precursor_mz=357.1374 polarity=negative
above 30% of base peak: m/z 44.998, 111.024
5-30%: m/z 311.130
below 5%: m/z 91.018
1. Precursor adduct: [M+HCOO]-
2. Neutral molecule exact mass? 312.1386
3. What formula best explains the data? C17H17FN4O
4. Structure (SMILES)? Fc1ccc(OCCNc2nccn3nc(C4CC4)cc23)cc1
5. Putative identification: 2-cyclopropyl-N-[2-(4-fluorophenoxy)ethyl]pyrazolo[1,5-a]pyrazin-4-amine
6. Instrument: Orbitrap ID-X
7. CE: NCE 15/20/60 merged
